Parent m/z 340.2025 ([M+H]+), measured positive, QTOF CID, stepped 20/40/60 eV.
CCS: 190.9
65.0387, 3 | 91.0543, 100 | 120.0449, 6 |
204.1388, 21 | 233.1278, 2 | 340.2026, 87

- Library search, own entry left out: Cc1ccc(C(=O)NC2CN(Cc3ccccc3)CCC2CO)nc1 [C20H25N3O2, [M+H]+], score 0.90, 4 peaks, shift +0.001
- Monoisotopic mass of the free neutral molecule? 339.1947
- Formula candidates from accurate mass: C20H25N3O2 (+1.6 ppm), C10H23F2N9O2 (+2.8 ppm), C18H30NO3P (-3.3 ppm), C14H30ClN3O4 (+8.1 ppm), C16H21N9 (+9.5 ppm); 29 CHNOPSFCl formulas within 10 ppm
- What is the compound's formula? C20H25N3O2
- Name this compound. N-[1-benzyl-4-(hydroxymethyl)piperidin-3-yl]-5-methylpyridine-3-carboxamide
- Output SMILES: C(O)C1CCN(Cc2ccccc2)CC1NC(=O)c1cncc(C)c1
